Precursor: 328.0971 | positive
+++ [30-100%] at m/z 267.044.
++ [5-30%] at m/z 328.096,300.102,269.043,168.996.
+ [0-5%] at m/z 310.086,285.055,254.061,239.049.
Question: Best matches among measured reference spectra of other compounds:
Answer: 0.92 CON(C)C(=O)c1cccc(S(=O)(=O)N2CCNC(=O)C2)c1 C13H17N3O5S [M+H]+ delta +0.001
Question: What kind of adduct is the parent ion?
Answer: [M+H]+
Question: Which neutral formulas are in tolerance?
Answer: C15H19Cl2N3O (-2.1 ppm), C8H16Cl2FN9 (+2.6 ppm), C13H17N3O5S (+2.8 ppm), C9H10F5N7O (+9.6 ppm), C13H14FN3O6 (+9.7 ppm); 67 CHNOPSFCl formulas within 10 ppm
Question: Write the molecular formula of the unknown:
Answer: C13H17N3O5S
Question: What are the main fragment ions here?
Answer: 300.102 C12H18N3O4S+, 285.055 C11H13N2O5S+, 267.044 C11H11N2O4S+, 254.061 C10H12N3O3S+, 168.996 C7H5O3S+
Question: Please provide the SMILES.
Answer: O(CC)NC(=O)c1cccc(S(=O)(=O)N2CCNC(=O)C2)c1
Question: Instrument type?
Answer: Bruker timsTOF Pro 2
Question: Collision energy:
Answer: 20 eV
Question: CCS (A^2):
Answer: 166.6
